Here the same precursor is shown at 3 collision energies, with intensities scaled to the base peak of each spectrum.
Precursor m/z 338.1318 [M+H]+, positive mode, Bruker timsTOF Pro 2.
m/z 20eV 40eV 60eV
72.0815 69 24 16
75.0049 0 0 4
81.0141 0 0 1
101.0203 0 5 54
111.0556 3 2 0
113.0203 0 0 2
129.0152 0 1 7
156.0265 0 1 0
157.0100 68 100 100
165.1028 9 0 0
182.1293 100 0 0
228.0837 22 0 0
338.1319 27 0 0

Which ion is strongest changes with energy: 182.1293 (C9H16N3O+) at the low end, 157.0100 (C7H3F2O2+) at the high end.
Product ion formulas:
228.0837 C11H12F2NO2+, 182.1293 C9H16N3O+, 157.0100 C7H3F2O2+, 101.0203 C5H3F2+, 72.0815 C4H10N+
Which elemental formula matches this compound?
C16H17F2N3O3
Which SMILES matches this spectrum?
CC(C)C(NC(=O)c1c(O)cc(F)cc1F)c1nc(C2CC2)no1
